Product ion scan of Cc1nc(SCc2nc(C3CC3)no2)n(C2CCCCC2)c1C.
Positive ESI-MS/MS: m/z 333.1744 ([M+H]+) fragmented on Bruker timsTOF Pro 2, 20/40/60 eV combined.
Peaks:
tall [> 30 %]	127.033 [C5H7N2S+] 128.041 [C5H8N2S+] 169.044 251.096 [C11H15N4OS+] 333.175 [C17H25N4OS+]
medium [5–30 %]	95.061 [C5H7N2+] 97.077 [C5H9N2+] 129.039 141.049 [C6H9N2S+]
short [≤ 5 %]	68.050 210.119 [C11H18N2S+] 253.094
Collision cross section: 181.8
